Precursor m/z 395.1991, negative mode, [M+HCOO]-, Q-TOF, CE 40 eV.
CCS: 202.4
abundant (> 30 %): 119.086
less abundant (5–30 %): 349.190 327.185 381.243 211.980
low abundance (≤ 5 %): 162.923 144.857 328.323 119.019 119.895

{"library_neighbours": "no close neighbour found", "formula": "C22H26N2O2", "precursor_ion": "C23H27N2O4-", "fragments": "349.190 C22H25N2O2-; 119.086 C9H11-", "smiles": "CCC(C(=O)NC1CCN(C(=O)c2ccccc2)CC1)c1ccccc1"}
